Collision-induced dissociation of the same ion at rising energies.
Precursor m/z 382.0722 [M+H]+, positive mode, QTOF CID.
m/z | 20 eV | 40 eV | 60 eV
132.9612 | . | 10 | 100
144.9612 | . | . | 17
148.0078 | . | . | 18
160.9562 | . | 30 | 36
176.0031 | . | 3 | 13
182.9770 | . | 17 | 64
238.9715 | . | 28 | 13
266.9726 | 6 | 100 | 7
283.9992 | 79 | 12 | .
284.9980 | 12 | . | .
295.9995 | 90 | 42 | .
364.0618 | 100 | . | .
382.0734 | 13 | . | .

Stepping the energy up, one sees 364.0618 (C17H16Cl2N3O2+) lose its lead to 132.9612 (C5H3Cl2+).
fragments	364.0618 C17H16Cl2N3O2+; 295.9995 C12H8Cl2N3O2+; 283.9992 C11H8Cl2N3O2+; 266.9726 C11H5Cl2N2O2+; 160.9562 C6H3Cl2O+; 144.9612 C6H3Cl2+; 132.9612 C5H3Cl2+
formula	C17H17Cl2N3O3
smiles	CC1(O)CCN(C(=O)c2ccc(Oc3cccc(Cl)c3Cl)nn2)CC1
